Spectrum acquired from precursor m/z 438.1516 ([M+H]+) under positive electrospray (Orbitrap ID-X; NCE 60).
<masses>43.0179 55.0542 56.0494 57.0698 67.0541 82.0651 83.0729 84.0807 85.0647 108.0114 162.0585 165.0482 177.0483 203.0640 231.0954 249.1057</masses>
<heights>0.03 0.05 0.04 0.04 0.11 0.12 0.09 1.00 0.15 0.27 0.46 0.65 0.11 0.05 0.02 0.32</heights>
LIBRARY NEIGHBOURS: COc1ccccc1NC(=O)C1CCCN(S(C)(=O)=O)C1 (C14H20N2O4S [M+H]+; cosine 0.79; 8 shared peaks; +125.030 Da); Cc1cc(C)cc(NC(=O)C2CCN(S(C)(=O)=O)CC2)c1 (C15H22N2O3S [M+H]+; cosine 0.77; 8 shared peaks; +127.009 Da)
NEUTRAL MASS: 437.1443
CANDIDATE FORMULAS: C20H27N3O4S2 (+0.1 ppm), C22H26Cl2FN3O (+1.4 ppm), C23H26F3NS2 (-3.6 ppm); 100 CHNOPSFCl formulas within 5 ppm
FORMULA: C20H27N3O4S2
SMILES: c1(C)cccc2sc(N(CC3CCCO3)C(=O)C3CCN(S(C)(=O)=O)CC3)nc12
